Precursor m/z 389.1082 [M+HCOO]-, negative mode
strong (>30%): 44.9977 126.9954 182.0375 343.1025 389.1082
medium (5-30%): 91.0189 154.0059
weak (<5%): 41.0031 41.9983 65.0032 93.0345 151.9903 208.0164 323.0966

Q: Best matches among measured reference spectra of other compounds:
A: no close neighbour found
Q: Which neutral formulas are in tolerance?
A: C16H19ClF2N2O2 (-0.9 ppm), C19H21ClN2S (-4.1 ppm), C11H22ClFN4O3S (+4.3 ppm); 42 CHNOPSFCl formulas within 5 ppm
Q: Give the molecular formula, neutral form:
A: C16H19ClF2N2O2
Q: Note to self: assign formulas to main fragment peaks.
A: 343.1025 C16H18ClF2N2O2-; 182.0375 C9H9ClNO-; 154.0059 C7H5ClNO-; 126.9954 C6H4ClO-; 91.0189 C6H3O-; 65.0032 C4HO-
Q: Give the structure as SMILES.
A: c12c(Cl)cccc1C(NC(=O)NC1CCC(F)(F)CC1)CCO2
Q: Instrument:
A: Orbitrap ID-X, MSn scans merged into one pseudo-MS2
Q: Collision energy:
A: NCE 15/20/40/60 merged
